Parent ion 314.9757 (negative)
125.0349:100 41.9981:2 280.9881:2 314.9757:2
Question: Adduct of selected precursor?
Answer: [M-H]-
Question: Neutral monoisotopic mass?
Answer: 315.9840
Question: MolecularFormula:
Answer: C12H10Cl2N2O2S
Question: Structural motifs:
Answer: thioether, benzene ring, pyrimidine, aryl chloride
Question: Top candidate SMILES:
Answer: O=c1cc(CSCc2ccc(Cl)c(Cl)c2)[nH]c(=O)[nH]1
Question: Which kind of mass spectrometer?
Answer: Orbitrap ID-X
Question: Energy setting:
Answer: NCE 20
